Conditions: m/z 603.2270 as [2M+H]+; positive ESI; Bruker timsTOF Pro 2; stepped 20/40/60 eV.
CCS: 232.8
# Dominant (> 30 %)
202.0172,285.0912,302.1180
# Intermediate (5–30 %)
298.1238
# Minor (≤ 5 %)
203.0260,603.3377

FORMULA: C12H19N3O4S
FRAGMENTS: 202.0172 C7H8NO4S+
GROUPS: amide; primary amine; sulfonamide; piperidine; furan
SMILES: CNS(=O)(=O)c1cc(C(=O)N2CCCC(N)C2)c(C)o1
